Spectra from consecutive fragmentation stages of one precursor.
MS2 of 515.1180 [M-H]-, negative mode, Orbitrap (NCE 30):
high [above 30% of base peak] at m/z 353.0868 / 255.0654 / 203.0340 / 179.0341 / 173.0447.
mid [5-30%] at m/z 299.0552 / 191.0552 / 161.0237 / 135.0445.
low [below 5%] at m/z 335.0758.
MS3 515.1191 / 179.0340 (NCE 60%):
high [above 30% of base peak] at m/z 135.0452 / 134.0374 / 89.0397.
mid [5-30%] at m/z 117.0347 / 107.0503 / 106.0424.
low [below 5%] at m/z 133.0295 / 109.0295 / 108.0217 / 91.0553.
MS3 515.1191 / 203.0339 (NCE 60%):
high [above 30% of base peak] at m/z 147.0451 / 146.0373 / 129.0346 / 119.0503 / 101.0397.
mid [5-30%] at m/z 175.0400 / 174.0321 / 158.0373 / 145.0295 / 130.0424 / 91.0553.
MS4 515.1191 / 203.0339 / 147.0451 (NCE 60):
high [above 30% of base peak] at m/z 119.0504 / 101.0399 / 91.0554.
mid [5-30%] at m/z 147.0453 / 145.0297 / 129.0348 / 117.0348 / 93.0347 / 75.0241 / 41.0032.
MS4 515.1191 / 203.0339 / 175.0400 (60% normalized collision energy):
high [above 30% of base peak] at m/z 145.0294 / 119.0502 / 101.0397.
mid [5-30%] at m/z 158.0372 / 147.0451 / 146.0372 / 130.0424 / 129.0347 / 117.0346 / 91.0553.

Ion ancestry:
C25H23O12-, minus C16H16O8 gives C9H7O4-
C25H23O12-, minus C14H16O8 gives C11H7O4-, minus C2O2 gives C9H7O2-
C25H23O12-, minus C14H16O8 gives C11H7O4-, minus CO gives C10H7O3-
What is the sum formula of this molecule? C25H24O12. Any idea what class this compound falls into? Organic oxygen compounds / Organooxygen compounds. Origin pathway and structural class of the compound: Shikimates and Phenylpropanoids; Phenylpropanoids (C6-C3). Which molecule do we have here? 1,4-Dicaffeoylquinic acid. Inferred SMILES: C(=Cc1ccc(O)c(O)c1)C(=O)OC1(C(=O)O)CC(O)C(OC(=O)C=Cc2ccc(O)c(O)c2)C(O)C1. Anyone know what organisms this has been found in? Echinacea angustifolia, Echinacea purpurea, Echinacea pallida, Cynara cardunculus, among others.
